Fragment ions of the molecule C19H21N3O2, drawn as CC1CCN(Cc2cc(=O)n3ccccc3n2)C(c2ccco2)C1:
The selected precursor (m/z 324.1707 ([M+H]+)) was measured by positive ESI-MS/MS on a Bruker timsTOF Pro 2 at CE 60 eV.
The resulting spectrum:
77.039 (12) 78.034 (22) 79.054 (5) 81.033 (9) 91.054 (12) 93.070 (5) 95.061 (2) 105.045 (29) 115.055 (2) 119.061 (3) 131.061 (100) 133.074 (8) 146.071 (4) 159.056 (49)
